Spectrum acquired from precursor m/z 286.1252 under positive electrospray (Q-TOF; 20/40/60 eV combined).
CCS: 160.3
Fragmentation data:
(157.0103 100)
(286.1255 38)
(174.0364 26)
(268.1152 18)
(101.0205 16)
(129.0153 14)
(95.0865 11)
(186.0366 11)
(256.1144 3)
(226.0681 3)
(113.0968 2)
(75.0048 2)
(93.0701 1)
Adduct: [M+H]+
Formula: C14H17F2NO3
Smiles: C1CCOC(CCNC(=O)c2c(F)ccc(O)c2F)C1
Name: 2,6-difluoro-3-hydroxy-N-[2-(oxan-2-yl)ethyl]benzamide
